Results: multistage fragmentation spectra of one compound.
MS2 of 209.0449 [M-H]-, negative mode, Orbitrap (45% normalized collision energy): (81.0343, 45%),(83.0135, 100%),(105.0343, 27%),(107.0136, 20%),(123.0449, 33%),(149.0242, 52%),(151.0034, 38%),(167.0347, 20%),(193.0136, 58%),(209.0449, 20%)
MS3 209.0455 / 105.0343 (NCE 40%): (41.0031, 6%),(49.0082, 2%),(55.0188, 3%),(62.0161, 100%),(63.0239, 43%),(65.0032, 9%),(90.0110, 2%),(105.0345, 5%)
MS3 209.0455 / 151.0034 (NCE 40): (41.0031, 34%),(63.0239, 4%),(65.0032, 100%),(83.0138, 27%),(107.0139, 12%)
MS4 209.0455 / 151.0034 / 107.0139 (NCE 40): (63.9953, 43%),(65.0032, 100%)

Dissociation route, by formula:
C10H9O5-, minus C3H4O4 gives C7H5O-
C10H9O5-, minus C3H6O gives C7H3O4-, minus CO2 gives C6H3O2-
formula	C10H10O5
class	Organooxygen compounds / Carbonyl compounds
np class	Polyketides; Phloroglucinols; Acyl phloroglucinols
name	2,4-Diacetylphloroglucinol
smiles	c1(O)cc(O)c(C(C)=O)c(O)c1C(C)=O
main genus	Pseudomonas
